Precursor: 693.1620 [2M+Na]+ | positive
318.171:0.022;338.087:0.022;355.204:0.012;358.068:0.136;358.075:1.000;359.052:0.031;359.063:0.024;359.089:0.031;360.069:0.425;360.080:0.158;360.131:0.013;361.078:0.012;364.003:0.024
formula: C16H18ClN3OS
instrument: Bruker timsTOF Pro 2
collision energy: 40 eV
ccs: 253.3
